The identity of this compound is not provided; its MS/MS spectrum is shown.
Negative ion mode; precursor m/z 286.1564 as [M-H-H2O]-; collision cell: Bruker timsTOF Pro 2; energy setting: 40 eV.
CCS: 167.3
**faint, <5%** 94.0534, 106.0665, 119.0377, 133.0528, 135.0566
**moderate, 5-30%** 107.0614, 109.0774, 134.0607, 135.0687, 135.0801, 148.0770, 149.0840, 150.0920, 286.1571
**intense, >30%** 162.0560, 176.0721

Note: [M-H-H2O]- assumed; M = 286.1564 + 19.0178 = 305.1742 Da.
Formula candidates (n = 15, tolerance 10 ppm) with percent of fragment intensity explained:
C16H23N3O3 +1.0 ppm, 100%
C9H23N9OS -1.3 ppm, 98%
C11H24ClN7O +3.8 ppm, 99%
C10H24N7O2P +4.4 ppm, 100%
C9H20FN9O2 +6.0 ppm, 100%
Fragment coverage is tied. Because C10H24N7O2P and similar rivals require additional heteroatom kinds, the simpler C16H23N3O3 is chosen (+1.0 ppm; RDBE 7).
Here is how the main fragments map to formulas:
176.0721 C10H10NO2-, loss of C6H10N2
162.0560 C9H8NO2-, loss of C7H12N2
148.0770 C9H10NO-, loss of C7H10N2O
135.0687 C8H9NO-, loss of C8H11N2O
134.0607 C8H8NO-, loss of C8H12N2O
Cleaved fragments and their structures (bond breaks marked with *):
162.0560 *C(=O)c1ccc(C)nc1OCC
135.0687 *c1ccc(C)nc1OCC
134.0607 *c1ccc(C)nc1OCC
We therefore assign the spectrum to N1(C(=O)c2ccc(C)nc2OCC)CC2OCCN(C)C2C1, a compound of formula C16H23N3O3.
